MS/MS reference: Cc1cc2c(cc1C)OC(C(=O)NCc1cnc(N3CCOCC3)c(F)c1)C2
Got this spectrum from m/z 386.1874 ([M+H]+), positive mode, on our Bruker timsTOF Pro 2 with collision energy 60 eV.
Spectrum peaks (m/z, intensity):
m/z 77.039 5.1 [C6H5+]; 91.055 7.5; 97.045 6.1; 119.086 22.3; 124.056 100.0; 138.060 5.6 [C7H7FN2+]; 139.066 7.1 [C7H8FN2+]; 147.081 7.8; 150.060 17.8 [C8H7FN2+]; 151.067 36.0 [C8H8FN2+]; 152.075 22.5 [C8H9FN2+]; 165.083 5.8 [C9H10FN2+]; 166.079 5.9 [C8H9FN3+]; 178.080 8.6 [C9H9FN3+]; 194.074 20.8 [C9H9FN3O+]; 195.094 29.7 [C10H12FN2O+].
CCS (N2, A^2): 192.4
